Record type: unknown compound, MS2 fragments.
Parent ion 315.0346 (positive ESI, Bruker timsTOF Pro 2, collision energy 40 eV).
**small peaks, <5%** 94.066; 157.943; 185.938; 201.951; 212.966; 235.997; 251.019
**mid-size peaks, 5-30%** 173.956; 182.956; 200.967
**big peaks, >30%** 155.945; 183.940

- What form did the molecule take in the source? [M+H]+
- Give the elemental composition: C12H15BrN2O3
- Proposed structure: CC(CC)C(NC(=O)c1ccc(Br)cn1)C(=O)O
